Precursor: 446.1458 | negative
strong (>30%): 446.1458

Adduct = [M+Cl]-
Candidate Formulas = C20H24F3N3O3 (-1.4 ppm), C17H25N5O7 (+2.4 ppm), C13H29F4N5OS2 (+3.5 ppm), C15H22FN9O4 (-3.6 ppm); 56 CHNOPSFCl formulas within 5 ppm
Formula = C20H24F3N3O3
Instrument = Orbitrap ID-X
Collision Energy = NCE 15/20/60 merged
